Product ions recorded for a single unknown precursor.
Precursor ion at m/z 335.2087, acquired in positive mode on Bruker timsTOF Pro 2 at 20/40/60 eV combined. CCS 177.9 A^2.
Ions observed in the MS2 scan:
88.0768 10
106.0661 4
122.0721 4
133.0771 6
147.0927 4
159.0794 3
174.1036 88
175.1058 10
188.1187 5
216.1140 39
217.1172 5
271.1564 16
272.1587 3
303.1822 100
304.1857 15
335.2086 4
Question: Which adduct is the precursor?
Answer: [M+H]+
Question: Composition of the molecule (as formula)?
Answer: C17H26N4O3
Question: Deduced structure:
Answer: COC(OC)C(C)NC(=O)CCc1c(C)nc2cc(C)nn2c1C
Question: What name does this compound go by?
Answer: N-(1,1-dimethoxypropan-2-yl)-3-{2,5,7-trimethylpyrazolo[1,5-a]pyrimidin-6-yl}propanamide
